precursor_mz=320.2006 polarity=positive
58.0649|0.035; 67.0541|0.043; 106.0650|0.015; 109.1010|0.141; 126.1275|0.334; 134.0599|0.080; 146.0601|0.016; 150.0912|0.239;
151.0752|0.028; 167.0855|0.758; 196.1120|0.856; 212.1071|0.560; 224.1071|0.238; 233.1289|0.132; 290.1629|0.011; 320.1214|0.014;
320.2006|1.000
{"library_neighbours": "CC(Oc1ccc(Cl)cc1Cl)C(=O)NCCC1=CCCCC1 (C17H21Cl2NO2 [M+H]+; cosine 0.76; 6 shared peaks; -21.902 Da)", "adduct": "[M+H]+", "formula": "C22H25NO", "precursor_ion": "C22H26NO+", "smiles": "O=C(NCCC1=CCCCC1)C(c1ccccc1)c1ccccc1", "name": "N-[2-(1-cyclohexen-1-yl)ethyl]-2,2-diphenylacetamide", "instrument": "Orbitrap ID-X", "collision_energy": "NCE 20"}
